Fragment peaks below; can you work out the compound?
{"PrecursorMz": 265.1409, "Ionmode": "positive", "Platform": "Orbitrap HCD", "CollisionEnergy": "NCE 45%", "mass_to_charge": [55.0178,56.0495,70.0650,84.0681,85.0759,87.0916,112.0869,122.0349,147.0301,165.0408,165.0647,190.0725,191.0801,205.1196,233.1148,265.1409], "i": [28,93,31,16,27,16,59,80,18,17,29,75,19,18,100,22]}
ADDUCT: [M+H]+
PRECURSOR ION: C11H17N6O2+
FRAGMENTS: 233.1148 C10H13N6O+, 190.0725 C8H8N5O+, 165.0647 C6H7N5O+, 70.0650 C4H8N+, 56.0495 C3H6N+
NEUTRAL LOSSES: CH4O (methanol) to 233.1148
FORMULA: C11H16N6O2
GROUPS: methoxy, secondary amine, aniline nitrogen, piperazine, pyrimidine
SMILES: n1c(N2CCNCC2)[nH]n2c(=O)cc(COC)nc12
